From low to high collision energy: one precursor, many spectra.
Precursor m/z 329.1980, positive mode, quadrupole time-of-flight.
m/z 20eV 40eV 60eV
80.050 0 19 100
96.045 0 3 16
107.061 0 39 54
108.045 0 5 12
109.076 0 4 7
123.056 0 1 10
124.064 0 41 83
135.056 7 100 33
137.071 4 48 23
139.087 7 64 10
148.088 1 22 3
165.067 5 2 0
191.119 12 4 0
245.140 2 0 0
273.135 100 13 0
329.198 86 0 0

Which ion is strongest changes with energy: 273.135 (C14H17N4O2+) at the low end, 80.050 (C5H6N+) at the high end.
Adduct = [M+H]+
Fragments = 273.135 C14H17N4O2+; 191.119 C11H15N2O+; 148.088 C8H10N3+; 139.087 C7H11N2O+; 137.071 C7H9N2O+; 135.056 C7H7N2O+; 124.064 C6H8N2O+; 108.045 C6H6NO+
Formula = C18H24N4O2
Smiles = CCC(C)n1ncc(C(=O)N(C)c2ccc(OC)nc2)c1C1CC1
